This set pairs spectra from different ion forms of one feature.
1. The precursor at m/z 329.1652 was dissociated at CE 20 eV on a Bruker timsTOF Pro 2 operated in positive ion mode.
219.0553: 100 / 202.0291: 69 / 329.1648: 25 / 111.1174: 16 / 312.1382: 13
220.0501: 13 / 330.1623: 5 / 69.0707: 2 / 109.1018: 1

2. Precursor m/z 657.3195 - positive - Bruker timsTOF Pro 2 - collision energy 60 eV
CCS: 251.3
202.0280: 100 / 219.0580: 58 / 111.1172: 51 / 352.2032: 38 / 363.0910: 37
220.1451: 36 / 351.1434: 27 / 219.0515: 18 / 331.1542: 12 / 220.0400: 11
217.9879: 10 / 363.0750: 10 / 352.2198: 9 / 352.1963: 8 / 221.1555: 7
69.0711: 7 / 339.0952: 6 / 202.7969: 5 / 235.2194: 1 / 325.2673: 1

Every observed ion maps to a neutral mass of 328.1579 from 329.1652 as [M+H]+; 328.1561 from 657.3195 as [2M+H]+.
Determine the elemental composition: C14H24N4O3S. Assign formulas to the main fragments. from the [2M+H]+ precursor, 220.1451 C12H18N3O+; 202.0280 C6H8N3O3S+; 111.1172 C8H15+; 69.0711 C5H9+. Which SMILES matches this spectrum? CC(C1CCCCC1)N(C)C(=O)Cn1cc(S(N)(=O)=O)cn1.
